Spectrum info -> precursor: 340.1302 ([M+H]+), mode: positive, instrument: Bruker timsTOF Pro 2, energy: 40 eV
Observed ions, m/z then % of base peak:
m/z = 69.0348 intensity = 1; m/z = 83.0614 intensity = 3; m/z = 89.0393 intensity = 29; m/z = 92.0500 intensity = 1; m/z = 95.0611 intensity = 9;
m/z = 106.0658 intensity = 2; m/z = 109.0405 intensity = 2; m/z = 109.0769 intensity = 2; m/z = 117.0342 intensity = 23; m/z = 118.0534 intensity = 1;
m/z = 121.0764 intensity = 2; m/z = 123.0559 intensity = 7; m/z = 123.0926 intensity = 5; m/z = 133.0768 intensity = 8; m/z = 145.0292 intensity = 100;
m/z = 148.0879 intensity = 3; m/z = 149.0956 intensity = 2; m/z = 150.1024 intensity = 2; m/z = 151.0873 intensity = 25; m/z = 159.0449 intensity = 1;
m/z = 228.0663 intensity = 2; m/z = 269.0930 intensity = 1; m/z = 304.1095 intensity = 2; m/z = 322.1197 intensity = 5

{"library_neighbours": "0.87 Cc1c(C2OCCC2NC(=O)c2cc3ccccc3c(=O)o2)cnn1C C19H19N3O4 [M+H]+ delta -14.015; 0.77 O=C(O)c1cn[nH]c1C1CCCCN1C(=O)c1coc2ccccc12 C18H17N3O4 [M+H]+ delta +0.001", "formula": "C18H17N3O4", "groups": "amide, benzene ring, pyrazole", "smiles": "Cn1nccc1C1OCCC1NC(=O)c1cc2ccccc2c(=O)o1", "name": "N-[(2S,3S)-2-(1-methyl-1H-pyrazol-5-yl)oxolan-3-yl]-1-oxo-1H-isochromene-3-carboxamide"}
